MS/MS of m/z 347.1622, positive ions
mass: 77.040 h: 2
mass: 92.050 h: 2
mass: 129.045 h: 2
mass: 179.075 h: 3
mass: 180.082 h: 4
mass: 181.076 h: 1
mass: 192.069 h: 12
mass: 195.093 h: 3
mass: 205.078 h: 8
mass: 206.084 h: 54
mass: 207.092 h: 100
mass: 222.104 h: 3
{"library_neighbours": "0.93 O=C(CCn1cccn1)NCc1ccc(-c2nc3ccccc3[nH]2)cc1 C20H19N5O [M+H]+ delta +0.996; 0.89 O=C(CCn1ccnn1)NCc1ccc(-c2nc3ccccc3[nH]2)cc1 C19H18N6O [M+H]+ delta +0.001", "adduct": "[M+H]+", "formula": "C19H18N6O", "fragments": "207.092 C14H11N2+, 206.084 C14H10N2+, 205.078 C14H9N2+, 195.093 C13H11N2+, 192.069 C13H8N2+", "diagnostic_ions": "77.040 = phenyl", "smiles": "O=C(CCn1cncn1)NCc1ccc(-c2nc3ccccc3[nH]2)cc1", "name": "N-{[4-(1H-1,3-benzodiazol-2-yl)phenyl]methyl}-3-(1H-1,2,4-triazol-1-yl)propanamide", "instrument": "Bruker timsTOF Pro 2", "collision_energy": "60 eV", "ccs": "176.4"}
